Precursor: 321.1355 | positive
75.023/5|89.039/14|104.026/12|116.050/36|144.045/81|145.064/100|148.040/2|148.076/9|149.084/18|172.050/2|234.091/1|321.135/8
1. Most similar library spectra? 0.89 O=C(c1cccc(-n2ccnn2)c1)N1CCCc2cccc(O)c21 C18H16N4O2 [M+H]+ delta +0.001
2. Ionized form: [M+H]+
3. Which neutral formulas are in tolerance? C18H16N4O2 (+2.8 ppm), C8H23ClFN6O2P (-3.3 ppm), C18H24OS2 (+4.3 ppm), C12H18F2N4O4 (-4.3 ppm), C12H21ClN4O4 (+9.7 ppm); 50 CHNOPSFCl formulas within 10 ppm
4. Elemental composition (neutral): C18H16N4O2
5. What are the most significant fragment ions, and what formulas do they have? 148.076 C9H10NO+, 145.064 C10H9O+, 144.045 C9H6NO+, 116.050 C8H6N+, 89.039 C7H5+
6. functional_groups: amide, phenol, benzene ring
7. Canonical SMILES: C1CCN(C(=O)c2ccc(-n3ccnn3)cc2)c2c(O)cccc21
8. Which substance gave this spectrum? 1-[4-(1H-1,2,3-triazol-1-yl)benzoyl]-1,2,3,4-tetrahydroquinolin-8-ol
9. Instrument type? Bruker timsTOF Pro 2
10. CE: 40 eV
11. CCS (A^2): 183.1
